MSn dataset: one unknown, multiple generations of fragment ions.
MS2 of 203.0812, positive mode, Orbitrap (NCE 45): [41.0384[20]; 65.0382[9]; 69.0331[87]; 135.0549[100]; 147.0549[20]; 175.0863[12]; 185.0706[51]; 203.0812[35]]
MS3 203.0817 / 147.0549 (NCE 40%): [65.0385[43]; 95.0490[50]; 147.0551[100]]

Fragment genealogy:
C11H11N2O2+, minus C3H4O gives C8H7N2O+
{"adduct": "[M+H-H2O]+", "formula": "C11H12N2O3", "smiles": "O=C(O)CCCNc1nc2ccccc2o1"}
